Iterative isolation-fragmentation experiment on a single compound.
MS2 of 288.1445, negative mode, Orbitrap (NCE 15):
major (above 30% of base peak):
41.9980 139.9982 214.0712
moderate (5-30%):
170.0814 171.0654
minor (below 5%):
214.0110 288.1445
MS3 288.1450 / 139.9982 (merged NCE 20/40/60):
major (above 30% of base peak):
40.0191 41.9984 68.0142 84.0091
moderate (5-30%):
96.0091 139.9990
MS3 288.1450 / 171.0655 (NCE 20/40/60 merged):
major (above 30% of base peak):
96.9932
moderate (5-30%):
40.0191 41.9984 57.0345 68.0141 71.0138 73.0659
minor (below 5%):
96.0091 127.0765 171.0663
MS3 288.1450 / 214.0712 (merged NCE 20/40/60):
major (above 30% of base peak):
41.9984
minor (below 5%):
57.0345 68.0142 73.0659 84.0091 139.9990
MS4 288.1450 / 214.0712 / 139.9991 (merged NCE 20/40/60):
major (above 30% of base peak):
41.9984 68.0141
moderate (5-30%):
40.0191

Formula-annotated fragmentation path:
C13H22NO6-, minus C8H20O2 gives C5H2NO4-
C13H22NO6-, minus C5H11NO2 gives C8H11O4-
C13H22NO6-, minus C4H10O gives C9H12NO5-, minus C4H10O gives C5H2NO4-
ADDUCT: [M-H]-
FORMULA: C13H23NO6
NAME: Boc-d-asp-otbu
SMILES: CC(C)(C)OC(=O)NC(CC(=O)O)C(=O)OC(C)(C)C
